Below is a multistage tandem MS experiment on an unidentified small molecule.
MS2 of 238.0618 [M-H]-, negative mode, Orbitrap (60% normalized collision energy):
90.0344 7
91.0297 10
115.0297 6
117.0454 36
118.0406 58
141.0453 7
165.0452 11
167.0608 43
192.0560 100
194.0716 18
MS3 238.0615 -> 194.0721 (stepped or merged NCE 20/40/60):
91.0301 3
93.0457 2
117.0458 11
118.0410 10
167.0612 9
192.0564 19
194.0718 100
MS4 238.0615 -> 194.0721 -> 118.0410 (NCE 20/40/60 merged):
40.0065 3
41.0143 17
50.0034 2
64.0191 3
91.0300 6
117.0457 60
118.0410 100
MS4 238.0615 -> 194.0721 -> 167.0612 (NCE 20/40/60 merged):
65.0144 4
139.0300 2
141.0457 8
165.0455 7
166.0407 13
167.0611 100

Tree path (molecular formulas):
C13H8N3O2- -(CO2)-> C12H8N3- -(CHN)-> C11H7N2-
Formula: C13H9N3O2
Smiles: O=C(O)c1cccnc1-n1cnc2ccccc21
